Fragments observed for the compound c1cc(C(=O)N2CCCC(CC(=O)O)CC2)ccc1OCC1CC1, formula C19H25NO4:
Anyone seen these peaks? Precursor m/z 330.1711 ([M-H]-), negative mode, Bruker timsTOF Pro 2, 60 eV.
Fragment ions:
#Mass|RelativeIntensity %|Ion
92.027|100.0|C6H4O-
93.035|24.4|C6H5O-
118.030|2.7|C7H4NO-
120.023|8.8|C7H4O2-
148.040|8.3|C8H6NO2-
160.039|4.4|
162.057|6.2|C9H8NO2-
230.119|9.5|C14H16NO2-
